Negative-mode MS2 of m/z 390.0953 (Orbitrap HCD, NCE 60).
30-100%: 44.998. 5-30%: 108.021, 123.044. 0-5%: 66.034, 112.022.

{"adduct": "[M+HCOO]-", "neutral_mass": "345.0970", "formula": "C17H19N3OS2", "fragments": "112.022 C5H6NS-", "smiles": "Cc1csc(CCNC(=O)CC(c2ccsc2)n2cccc2)n1", "name": "EiM08-39271"}
